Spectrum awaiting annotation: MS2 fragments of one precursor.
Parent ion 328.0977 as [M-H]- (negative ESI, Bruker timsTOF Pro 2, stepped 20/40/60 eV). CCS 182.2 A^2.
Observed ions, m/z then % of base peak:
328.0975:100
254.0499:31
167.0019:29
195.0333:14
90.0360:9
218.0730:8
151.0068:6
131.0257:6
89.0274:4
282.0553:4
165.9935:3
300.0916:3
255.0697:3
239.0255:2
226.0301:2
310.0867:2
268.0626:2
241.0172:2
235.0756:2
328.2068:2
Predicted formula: C16H16ClN5O
Candidate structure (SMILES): CCNc1ccc(Cl)cc1NC(=O)c1ccc2c(c1)nnn2C
Compound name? N-[5-chloro-2-(ethylamino)phenyl]-1-methyl-1H-1,2,3-benzotriazole-5-carboxamide
